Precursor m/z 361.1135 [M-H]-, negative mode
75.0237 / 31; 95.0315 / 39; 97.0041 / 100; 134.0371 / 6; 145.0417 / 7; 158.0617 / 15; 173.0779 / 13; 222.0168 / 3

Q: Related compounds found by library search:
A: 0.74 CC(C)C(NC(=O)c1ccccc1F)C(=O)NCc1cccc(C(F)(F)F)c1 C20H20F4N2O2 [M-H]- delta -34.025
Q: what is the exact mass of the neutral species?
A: 362.1197
Q: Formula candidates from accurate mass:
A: C11H18F4N4O5 (-1.5 ppm), C19H20ClFN2O2 (+2.9 ppm), C25H15FN2 (-3.2 ppm), C15H18F4N4S (+5.4 ppm), C13H25ClF2N2O3S (-9.6 ppm); 107 CHNOPSFCl formulas within 10 ppm
Q: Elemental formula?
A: C19H20ClFN2O2
Q: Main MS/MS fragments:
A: 158.0617 C10H8NO-, 95.0315 C6H4F-, 75.0237 C6H3-
Q: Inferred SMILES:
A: CC(C)C(NC(=O)c1ccccc1F)C(=O)NCc1cccc(Cl)c1
Q: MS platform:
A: Bruker timsTOF Pro 2
Q: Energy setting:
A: 60 eV
Q: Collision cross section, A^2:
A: 187.0
